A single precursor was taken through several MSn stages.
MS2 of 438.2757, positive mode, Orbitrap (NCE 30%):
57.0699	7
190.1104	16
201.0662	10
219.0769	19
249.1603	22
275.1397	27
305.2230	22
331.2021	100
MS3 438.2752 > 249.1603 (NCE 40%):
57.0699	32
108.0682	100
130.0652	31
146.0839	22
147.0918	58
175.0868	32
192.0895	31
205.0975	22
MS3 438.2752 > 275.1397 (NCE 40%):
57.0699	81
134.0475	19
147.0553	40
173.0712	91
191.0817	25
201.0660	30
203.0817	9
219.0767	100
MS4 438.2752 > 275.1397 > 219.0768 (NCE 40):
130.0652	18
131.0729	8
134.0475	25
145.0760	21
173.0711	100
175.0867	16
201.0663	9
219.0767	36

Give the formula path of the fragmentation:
C26H36N3O3+ -(C12H15NO)-> C14H21N2O2+
C26H36N3O3+ -(C11H17N)-> C15H19N2O3+ -(C4H8)-> C11H11N2O3+
Adduct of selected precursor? [M+H]+. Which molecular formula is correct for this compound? C26H35N3O3. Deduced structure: Cc1ccc(NC(=O)Nc2cc(C3CC3C(=O)O)ccc2N(CC(C)C)CC(C)C)cc1. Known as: IDO-IN-4.
